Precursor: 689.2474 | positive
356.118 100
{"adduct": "[2M+Na]+", "formula": "C17H17F2N3O2", "fragments": "356.118 C17H17F2N3NaO2+", "instrument": "Bruker timsTOF Pro 2", "collision_energy": "20/40/60 eV combined", "ccs": "244.4"}
